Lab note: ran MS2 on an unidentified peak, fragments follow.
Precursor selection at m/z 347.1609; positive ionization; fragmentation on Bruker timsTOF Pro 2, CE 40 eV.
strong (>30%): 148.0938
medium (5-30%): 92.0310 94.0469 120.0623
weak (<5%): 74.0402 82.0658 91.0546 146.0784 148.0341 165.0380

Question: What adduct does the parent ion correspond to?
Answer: [M+H]+
Question: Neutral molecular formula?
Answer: C16H24F2N2O2S
Question: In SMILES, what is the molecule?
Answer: CC(C)c1ccccc1S(=O)(=O)NC1CCN(CC(F)F)CC1
